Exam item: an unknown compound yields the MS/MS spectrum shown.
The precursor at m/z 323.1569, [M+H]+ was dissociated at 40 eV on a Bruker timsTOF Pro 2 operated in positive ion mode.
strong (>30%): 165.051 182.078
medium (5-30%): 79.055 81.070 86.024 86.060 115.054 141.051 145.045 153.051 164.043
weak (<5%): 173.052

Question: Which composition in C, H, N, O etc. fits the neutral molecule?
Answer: C17H20F2N2O2
Question: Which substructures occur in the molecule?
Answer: alcohol; urea; benzene ring; pyrrolidine; aryl fluoride
Question: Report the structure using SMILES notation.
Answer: O=C(NC1CC=CCC1)N1CC(O)CC1c1ccc(F)c(F)c1
